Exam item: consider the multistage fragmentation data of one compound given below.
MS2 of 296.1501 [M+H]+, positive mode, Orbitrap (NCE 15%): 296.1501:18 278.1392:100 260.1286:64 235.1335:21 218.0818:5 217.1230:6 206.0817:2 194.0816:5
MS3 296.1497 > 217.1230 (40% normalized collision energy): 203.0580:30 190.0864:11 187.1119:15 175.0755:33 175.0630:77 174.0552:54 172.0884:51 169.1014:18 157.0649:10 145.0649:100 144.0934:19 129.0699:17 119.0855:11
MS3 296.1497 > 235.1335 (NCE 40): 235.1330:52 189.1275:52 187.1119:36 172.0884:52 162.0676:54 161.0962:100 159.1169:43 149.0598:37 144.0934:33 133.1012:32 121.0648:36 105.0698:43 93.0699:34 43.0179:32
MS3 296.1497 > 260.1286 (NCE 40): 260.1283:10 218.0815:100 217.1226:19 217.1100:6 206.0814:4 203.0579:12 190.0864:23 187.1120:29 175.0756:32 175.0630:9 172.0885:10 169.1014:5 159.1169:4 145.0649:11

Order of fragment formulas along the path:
C15H22NO5+ -(CH5NO3)-> C14H17O2+
C15H22NO5+ -(CH3NO2)-> C14H19O3+
C15H22NO5+ -(H4O2)-> C15H18NO3+
{"formula": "C15H21NO5", "class": "Isoindoles", "name": "Arcopiniol C", "smiles": "COc1c(C)c(OCC(O)C(C)(C)O)cc2c1CNC2=O"}
